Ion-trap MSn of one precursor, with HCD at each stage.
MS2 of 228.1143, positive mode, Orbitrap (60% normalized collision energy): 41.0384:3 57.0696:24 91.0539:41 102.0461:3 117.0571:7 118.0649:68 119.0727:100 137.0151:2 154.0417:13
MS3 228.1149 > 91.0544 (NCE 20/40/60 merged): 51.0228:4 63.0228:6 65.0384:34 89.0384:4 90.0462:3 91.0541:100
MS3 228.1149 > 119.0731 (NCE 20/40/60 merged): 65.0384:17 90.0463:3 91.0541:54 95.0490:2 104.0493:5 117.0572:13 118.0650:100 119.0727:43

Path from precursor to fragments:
C12H19ClNO+ -(C5H12ClNO)-> C7H7+
C12H19ClNO+ -(C4H10ClO)-> C8H9N+
Adduct	[M+H]+
Formula	C12H18ClNO
Class	Benzene and substituted derivatives / Halobenzenes
Smiles	CC(C)(C)NCC(O)c1ccccc1Cl
